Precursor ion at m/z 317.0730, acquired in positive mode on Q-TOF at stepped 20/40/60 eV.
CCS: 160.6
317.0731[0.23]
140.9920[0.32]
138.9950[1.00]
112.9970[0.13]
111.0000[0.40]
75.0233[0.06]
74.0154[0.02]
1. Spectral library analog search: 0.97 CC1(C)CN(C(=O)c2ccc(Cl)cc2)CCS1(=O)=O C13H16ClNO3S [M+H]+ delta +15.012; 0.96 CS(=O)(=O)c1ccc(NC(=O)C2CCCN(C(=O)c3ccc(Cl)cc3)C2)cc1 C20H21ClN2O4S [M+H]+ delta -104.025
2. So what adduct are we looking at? [M+H]+
3. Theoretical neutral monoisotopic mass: 316.0648
4. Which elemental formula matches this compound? C13H17ClN2O3S
5. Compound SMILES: CS(=O)(=O)N1CCCN(C(=O)c2ccccc2Cl)CC1
6. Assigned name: 1-(2-chlorobenzoyl)-4-methanesulfonyl-1,4-diazepane
